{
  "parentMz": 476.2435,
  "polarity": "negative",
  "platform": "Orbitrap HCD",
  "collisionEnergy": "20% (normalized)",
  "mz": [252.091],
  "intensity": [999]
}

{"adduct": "[M-H]-", "formula": "C24H36ClN5O3", "rdbe": "9", "groups": "amide, tertiary amine, urea, benzene ring, piperidine, piperazine, aryl chloride", "smiles": "CCC(CC)C(=O)N1CCC(NC(=O)N2CCN(CC(=O)Nc3ccccc3Cl)CC2)CC1"}
